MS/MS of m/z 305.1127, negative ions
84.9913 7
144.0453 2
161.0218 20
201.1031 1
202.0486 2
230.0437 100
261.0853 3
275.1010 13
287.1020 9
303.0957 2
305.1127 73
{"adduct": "[M-H]-", "formula": "C13H17F3N2O3", "precursor_ion": "C13H16F3N2O3-", "fragments": "275.1010 C12H14F3N2O2-; 230.0437 C10H7F3NO2-; 161.0218 C7H4F3O-", "neutral_losses": "CH2O (formaldehyde) to 275.1010", "rdbe": "5", "groups": "alcohol, urea, benzene ring, trifluoromethyl", "smiles": "CC(NC(=O)N(C)CCO)c1ccc(OC(F)(F)F)cc1", "instrument": "Bruker timsTOF Pro 2", "collision_energy": "20 eV", "ccs": "168.1"}
